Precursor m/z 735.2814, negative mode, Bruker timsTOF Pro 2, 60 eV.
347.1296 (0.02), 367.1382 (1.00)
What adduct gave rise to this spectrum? [2M-H]-
Enter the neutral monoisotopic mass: 368.1449
Composition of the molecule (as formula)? C20H18F2N4O
